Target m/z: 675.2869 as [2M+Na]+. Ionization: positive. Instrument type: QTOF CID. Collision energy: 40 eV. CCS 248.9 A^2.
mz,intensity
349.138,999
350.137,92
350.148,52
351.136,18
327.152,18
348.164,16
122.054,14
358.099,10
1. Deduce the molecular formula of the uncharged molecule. C16H18N6O2
